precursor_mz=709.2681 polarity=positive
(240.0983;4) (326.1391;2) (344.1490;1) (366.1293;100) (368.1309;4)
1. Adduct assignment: [2M+Na]+
2. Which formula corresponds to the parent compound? C17H20F3NO3
3. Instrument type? Bruker timsTOF Pro 2
4. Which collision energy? stepped 20/40/60 eV
5. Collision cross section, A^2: 241.0
